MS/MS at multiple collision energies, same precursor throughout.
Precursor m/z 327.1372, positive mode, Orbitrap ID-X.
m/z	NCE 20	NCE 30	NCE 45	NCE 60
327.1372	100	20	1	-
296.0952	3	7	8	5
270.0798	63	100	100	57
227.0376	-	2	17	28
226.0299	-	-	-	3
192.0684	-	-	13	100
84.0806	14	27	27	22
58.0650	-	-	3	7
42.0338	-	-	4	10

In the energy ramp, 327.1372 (C18H20ClN4+) starts as the base peak and 192.0684 (C13H8N2+) ends as it.
1. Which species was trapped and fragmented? [M+H]+
2. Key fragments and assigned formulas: 270.0798 C15H13ClN3+; 227.0376 C13H8ClN2+; 192.0684 C13H8N2+; 84.0806 C5H10N+; 42.0338 C2H4N+
3. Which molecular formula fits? C18H19ClN4
4. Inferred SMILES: CN1CCN(C2=Nc3cc(Cl)ccc3Nc3ccccc32)CC1
5. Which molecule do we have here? clozapine
